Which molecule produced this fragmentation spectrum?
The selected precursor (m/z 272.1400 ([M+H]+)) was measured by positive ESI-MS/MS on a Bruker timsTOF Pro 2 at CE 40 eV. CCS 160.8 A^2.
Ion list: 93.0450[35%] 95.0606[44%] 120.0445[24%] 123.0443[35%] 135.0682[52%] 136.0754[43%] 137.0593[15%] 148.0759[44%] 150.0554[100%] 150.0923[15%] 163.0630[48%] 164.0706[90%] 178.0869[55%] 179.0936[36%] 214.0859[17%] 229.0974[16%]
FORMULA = C15H17N3O2
GROUPS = methoxy; aniline nitrogen; benzene ring; pyrimidine
SMILES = CC1CN(Cc2cncnc2)c2cc(OC)ccc2O1
